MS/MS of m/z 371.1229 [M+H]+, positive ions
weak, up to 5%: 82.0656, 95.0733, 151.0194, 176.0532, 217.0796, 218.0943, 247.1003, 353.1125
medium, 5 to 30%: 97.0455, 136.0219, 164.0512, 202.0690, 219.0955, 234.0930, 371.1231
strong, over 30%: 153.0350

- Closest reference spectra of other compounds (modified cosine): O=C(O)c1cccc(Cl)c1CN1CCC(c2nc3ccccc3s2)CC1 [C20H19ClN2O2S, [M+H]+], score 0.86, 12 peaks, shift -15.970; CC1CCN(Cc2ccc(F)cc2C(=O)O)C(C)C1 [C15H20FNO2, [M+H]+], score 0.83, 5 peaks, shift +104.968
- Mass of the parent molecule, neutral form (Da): 370.1151
- Formula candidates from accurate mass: C14H19ClN6O4 (0.0 ppm), C20H19FN2O2S (+1.3 ppm), C15H20ClFN6S (+3.7 ppm); 125 CHNOPSFCl formulas within 10 ppm
- Elemental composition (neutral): C20H19FN2O2S
- Predicted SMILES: O=C(O)c1cc(F)ccc1CN1CCC(c2nc3ccccc3s2)CC1
- Instrument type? Bruker timsTOF Pro 2
- Collision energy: 40 eV
- CCS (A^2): 181.8
